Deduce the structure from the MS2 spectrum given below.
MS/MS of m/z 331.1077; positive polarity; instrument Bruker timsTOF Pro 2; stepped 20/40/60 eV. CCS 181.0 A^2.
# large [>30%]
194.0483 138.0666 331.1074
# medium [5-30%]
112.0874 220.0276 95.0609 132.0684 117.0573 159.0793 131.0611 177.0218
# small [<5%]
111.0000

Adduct [M+H]+ -> M = 331.1077 - 1.0073 = 330.1004 Da
Note: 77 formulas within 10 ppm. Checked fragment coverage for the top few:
C12H18N4O5S +1.9 ppm, 100%
C15H15ClN6O +2.5 ppm, 100%
C14H15N6O2P +3.1 ppm, 100%
C13H11FN8O2 +4.6 ppm, 100%
Both C15H15ClN6O and C12H18N4O5S account for the product ions equally. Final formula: C15H15ClN6O (+2.5 ppm, RDBE 11).
Fragment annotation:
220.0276 C10H7ClN3O+, loss of C5H9N3
194.0483 C9H9ClN3+, loss of C6H7N3O
138.0666 C6H8N3O+, loss of C9H8ClN3
112.0874 C5H10N3+, loss of C10H6ClN3O
95.0609 C5H7N2+, loss of C10H9ClN4O
Record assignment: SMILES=Cc1n[nH]c(C)c1NC(=O)Nc1ccn(-c2ccccc2Cl)n1; formula=C15H15ClN6O
